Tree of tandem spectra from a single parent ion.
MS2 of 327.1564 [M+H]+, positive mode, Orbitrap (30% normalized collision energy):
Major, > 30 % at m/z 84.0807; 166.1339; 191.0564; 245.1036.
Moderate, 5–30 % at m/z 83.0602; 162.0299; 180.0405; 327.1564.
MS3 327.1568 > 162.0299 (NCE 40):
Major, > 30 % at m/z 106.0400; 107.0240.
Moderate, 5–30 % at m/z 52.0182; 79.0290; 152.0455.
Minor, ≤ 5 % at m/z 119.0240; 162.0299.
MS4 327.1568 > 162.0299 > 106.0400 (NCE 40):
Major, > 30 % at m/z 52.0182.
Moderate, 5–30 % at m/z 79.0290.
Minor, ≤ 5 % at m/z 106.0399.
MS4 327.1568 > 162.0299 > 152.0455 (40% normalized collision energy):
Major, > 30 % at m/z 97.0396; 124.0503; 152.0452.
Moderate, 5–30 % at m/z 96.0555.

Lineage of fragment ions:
C16H19N6O2+ -(C9H15N3)-> C7H4N3O2+ -(C2O2)-> C5H4N3+
- Predicted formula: C16H18N6O2
- Resolved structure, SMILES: Cc1cnn(C2CCN(C(=O)c3ccnc4[nH]c(=O)[nH]c34)CC2)c1
